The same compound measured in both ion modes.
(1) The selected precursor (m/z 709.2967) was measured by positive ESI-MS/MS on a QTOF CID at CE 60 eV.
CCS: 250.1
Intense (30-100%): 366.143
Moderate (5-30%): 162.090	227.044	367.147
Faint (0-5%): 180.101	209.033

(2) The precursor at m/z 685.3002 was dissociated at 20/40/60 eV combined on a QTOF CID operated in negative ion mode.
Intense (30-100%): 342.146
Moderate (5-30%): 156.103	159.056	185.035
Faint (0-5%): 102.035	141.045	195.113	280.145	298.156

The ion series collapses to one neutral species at 343.1537 from 709.2967 as [2M+Na]+; 343.1537 from 685.3002 as [2M-H]-.
1. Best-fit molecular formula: C18H21N3O4
2. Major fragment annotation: from the [2M+Na]+ precursor, 366.143 C18H21N3NaO4+, 162.090 C8H13NNaO+
3. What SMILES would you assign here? O=C(O)CCC1CCCCN1C(=O)Cn1ncc2ccccc2c1=O
4. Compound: 3-{1-[2-(1-oxo-1,2-dihydrophthalazin-2-yl)acetyl]piperidin-2-yl}propanoic acid
